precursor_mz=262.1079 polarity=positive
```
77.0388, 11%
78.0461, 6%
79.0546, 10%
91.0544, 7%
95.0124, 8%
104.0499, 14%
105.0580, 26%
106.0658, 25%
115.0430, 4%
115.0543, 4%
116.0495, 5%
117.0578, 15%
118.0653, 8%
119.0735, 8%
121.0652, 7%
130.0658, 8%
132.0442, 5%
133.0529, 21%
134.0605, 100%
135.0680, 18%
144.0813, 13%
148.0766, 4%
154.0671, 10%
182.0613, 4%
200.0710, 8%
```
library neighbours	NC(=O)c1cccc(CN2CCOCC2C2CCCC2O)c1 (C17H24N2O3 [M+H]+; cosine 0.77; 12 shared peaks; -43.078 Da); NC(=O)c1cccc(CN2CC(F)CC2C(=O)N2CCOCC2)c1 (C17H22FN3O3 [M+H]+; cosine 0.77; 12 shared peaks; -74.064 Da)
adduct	[M+H]+
formula	C14H15NO4
fragments	134.0605 C8H8NO+, 106.0658 C7H8N+, 105.0580 C7H7N+
diagnostic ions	77.0388 = phenyl
smiles	COc1ccc2c(c1)CCN2C(=O)C1(C(=O)O)CC1
instrument	Bruker timsTOF Pro 2
collision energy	60 eV
ccs	157.5
